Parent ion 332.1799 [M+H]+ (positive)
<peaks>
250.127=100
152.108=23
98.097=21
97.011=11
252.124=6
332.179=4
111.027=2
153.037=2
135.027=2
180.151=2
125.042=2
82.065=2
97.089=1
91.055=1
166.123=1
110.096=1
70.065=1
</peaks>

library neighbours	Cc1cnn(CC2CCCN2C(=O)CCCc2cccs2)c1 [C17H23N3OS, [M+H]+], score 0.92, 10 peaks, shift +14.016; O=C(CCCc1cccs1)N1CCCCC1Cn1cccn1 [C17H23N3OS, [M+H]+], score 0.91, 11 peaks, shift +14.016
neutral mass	331.1718
candidate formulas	C18H25N3OS (+2.4 ppm), C11H22FN9S (+7.0 ppm), C10H24ClF2N7O (+8.2 ppm), C15H21N7O2 (-9.2 ppm); 35 CHNOPSFCl formulas within 10 ppm
formula	C18H25N3OS
precursor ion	C18H26N3OS+
fragments	250.127 C14H20NOS+, 152.108 C9H14NO+, 98.097 C6H12N+, 97.011 C5H5S+
rdbe	8
smiles	Cc1cnn(CC2CCCCN2C(=O)CCCc2cccs2)c1
instrument	Bruker timsTOF Pro 2
collision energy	20/40/60 eV combined
ccs	176.5
